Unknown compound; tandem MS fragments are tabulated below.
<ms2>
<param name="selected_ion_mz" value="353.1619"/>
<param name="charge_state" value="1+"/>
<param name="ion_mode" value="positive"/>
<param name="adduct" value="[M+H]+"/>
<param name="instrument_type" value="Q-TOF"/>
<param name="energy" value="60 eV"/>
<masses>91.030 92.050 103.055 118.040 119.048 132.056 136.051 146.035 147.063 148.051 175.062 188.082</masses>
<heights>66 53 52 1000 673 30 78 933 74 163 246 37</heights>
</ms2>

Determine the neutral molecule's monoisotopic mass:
352.1535
What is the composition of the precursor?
C19H21N4O3+
Formula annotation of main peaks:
175.062 C8H7N4O+; 148.051 C7H6N3O+; 146.035 C7H4N3O+; 119.048 C8H7O+; 118.040 C6H4N3+
Proposed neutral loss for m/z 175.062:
C11H14O2
Q: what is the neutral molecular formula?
C19H20N4O3
Structure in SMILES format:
CC(C)n1ncc2cc(C(=O)NCC(C(=O)O)c3ccccc3)cnc21
What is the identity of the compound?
2-phenyl-3-{[1-(propan-2-yl)-1H-pyrazolo[3,4-b]pyridin-5-yl]formamido}propanoic acid
